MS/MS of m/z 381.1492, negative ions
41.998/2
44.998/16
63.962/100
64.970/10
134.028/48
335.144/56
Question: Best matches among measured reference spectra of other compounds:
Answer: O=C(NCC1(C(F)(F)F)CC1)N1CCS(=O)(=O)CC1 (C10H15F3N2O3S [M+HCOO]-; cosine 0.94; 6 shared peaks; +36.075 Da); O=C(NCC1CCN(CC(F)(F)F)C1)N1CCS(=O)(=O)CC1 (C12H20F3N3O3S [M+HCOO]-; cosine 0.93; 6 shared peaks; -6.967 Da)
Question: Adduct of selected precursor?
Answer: [M+HCOO]-
Question: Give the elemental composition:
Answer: C17H24N2O3S
Question: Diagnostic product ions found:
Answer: 41.998 = cyanate
Question: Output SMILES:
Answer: O=C(NC(c1ccccc1)C1CCCC1)N1CCS(=O)(=O)CC1
Question: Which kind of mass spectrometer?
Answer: Orbitrap ID-X, MSn scans merged into one pseudo-MS2
Question: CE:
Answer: NCE 15/20/40/60 merged
